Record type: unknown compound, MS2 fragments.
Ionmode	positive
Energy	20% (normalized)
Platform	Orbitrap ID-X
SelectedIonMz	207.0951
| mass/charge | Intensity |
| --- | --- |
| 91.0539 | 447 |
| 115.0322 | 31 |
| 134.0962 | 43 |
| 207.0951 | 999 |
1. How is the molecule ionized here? [M+H]+
2. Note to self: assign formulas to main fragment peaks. 134.0962 C9H12N+, 115.0322 C4H7N2S+, 91.0539 C7H7+
3. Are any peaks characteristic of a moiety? 91.0539 = benzyl/tropylium
4. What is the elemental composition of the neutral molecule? C11H14N2S
5. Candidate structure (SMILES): CSC1=NCCN1Cc1ccccc1
